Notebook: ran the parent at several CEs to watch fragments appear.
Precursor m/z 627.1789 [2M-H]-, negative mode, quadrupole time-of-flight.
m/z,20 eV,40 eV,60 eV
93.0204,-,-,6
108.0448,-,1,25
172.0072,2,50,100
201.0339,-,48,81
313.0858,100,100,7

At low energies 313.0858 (C13H17N2O5S-) dominates the spectrum; 172.0072 (C6H6NO3S-) does so at high energies.
fragments	313.0858 C13H17N2O5S-, 201.0339 C7H9N2O3S-, 172.0072 C6H6NO3S-, 108.0448 C6H6NO-
formula	C13H18N2O5S
smiles	COc1cncc(S(=O)(=O)N(C)C2(C(=O)O)CCCC2)c1
